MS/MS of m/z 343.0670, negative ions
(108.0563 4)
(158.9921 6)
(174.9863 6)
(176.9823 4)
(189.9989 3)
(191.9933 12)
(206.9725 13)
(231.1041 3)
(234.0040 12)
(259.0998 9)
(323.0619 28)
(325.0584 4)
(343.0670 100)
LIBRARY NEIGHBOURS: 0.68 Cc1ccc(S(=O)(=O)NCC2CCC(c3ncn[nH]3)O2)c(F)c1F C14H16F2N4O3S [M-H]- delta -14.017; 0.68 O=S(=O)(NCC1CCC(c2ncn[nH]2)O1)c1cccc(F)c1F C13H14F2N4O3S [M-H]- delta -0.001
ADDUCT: [M-H]-
NEUTRAL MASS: 344.0755
FORMULA: C13H14F2N4O3S
PRECURSOR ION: C13H13F2N4O3S-
FRAGMENTS: 323.0619 C13H12FN4O3S-, 234.0040 C8H6F2NO3S-, 191.9933 C6H4F2NO2S-
NAME: 2,4-difluoro-N-{[(2R,5S)-5-(1H-1,2,4-triazol-5-yl)oxolan-2-yl]methyl}benzene-1-sulfonamide
SMILES: O=S(=O)(NCC1CCC(c2ncn[nH]2)O1)c1ccc(F)cc1F
INSTRUMENT: Orbitrap ID-X
COLLISION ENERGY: NCE 20
